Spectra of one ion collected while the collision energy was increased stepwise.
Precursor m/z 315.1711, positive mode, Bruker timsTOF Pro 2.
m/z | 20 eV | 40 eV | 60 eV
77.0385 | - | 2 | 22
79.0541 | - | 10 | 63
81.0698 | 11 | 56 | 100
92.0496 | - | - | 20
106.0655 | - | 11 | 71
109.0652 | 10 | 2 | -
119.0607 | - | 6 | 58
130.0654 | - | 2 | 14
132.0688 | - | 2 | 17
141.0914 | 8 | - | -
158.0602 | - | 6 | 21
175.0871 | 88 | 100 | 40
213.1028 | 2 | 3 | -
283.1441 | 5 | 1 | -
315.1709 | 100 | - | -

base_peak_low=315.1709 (C18H23N2O3+); base_peak_high=81.0698 (C6H9+)
Adduct: [M+H]+
Fragments: 175.0871 C10H11N2O+; 158.0602 C10H8NO+; 132.0688 C8H8N2+; 130.0654 C9H8N+; 109.0652 C7H9O+; 106.0655 C7H8N+; 92.0496 C6H6N+; 81.0698 C6H9+
Formula: C18H22N2O3
Smiles: COC(=O)C1CCC(Nc2cccc(-c3nc(C)co3)c2)CC1
